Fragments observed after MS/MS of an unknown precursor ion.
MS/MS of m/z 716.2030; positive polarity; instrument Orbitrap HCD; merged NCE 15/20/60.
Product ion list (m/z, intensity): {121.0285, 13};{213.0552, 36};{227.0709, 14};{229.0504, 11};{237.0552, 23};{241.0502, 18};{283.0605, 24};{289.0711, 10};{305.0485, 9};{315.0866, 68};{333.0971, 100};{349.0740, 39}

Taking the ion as [M+NH4]+, the neutral mass is 716.2030 - 18.0338 = 698.1692 Da.
Candidates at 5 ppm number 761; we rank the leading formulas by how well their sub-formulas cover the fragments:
C30H33F3N4O8S2 0.0 ppm, 100%
C35H28ClFN6O7 0.0 ppm, 100%
C24H27FN10O14 -0.1 ppm, 100%
C36H31F4O8P -0.1 ppm, 100%
C34H34O14S +3.2 ppm, 100%
Fragment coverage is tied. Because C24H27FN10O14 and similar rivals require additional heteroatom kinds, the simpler C34H34O14S is chosen (+3.2 ppm; RDBE 18).
Can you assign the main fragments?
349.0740 C17H17O6S+, loss of C17H21NO8
333.0971 C17H17O7+, loss of C17H21NO7S
315.0866 C17H15O6+, loss of C17H23NO8S
283.0605 C16H11O5+, loss of C18H27NO9S
241.0502 C14H9O4+, loss of C20H29NO10S
237.0552 C15H9O3+, loss of C19H29NO11S
227.0709 C14H11O3+, loss of C20H27NO11S
213.0552 C13H9O3+, loss of C21H29NO11S
121.0285 C7H5O2+, loss of C27H33NO12S
The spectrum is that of (-)-BE-52440A, C34H34O14S, SMILES C1(CC(=O)OC)CC2(SC34CC(CC(=O)OC)OC(C)C3(O)C(=O)c3c(O)cccc3C4=O)C(=O)c3cccc(O)c3C(=O)C2(O)C(C)O1.
Compound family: Organoheterocyclic compounds > Naphthopyrans > Naphthopyranones
